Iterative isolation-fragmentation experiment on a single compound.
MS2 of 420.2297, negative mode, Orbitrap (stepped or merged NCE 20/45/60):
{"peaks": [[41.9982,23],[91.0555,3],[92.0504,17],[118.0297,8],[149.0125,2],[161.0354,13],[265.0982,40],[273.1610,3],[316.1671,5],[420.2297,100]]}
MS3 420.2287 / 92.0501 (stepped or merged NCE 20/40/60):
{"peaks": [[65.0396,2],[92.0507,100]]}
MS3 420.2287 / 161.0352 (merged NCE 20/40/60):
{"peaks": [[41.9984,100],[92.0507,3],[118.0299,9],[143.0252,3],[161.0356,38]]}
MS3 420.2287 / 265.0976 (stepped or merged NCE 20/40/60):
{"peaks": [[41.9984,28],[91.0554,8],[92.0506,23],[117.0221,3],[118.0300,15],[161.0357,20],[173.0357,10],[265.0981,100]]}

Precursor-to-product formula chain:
C25H30N3O3-, minus C19H24N2O3 gives C6H6N-
C25H30N3O3-, minus C17H25NO gives C8H5N2O2-
C25H30N3O3-, minus C9H17NO gives C16H13N2O2-
- What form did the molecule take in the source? [M-H]-
- Give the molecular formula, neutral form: C25H31N3O3
- What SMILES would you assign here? O=C(NCCc1ccccc1)c1ccc(NC(=O)N2CCC(C3CCOCC3)C2)cc1
